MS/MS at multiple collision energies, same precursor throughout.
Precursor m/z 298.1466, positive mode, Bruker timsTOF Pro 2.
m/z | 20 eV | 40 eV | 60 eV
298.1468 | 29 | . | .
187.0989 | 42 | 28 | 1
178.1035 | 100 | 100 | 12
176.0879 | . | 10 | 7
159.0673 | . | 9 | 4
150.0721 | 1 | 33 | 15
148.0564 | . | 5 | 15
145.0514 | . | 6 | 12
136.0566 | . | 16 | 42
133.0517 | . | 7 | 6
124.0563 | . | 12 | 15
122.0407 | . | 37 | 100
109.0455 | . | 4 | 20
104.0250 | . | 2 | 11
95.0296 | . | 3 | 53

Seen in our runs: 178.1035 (C11H13FN+) tops the low-energy scan, 122.0407 (C7H5FN+) tops the high-energy scan.
1. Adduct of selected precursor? [M+H]+
2. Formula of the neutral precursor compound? C16H16FN5
3. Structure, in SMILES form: N#Cc1cnc(NC2CCCN(c3ccccc3F)C2)cn1
4. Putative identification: 5-{[1-(2-fluorophenyl)piperidin-3-yl]amino}pyrazine-2-carbonitrile
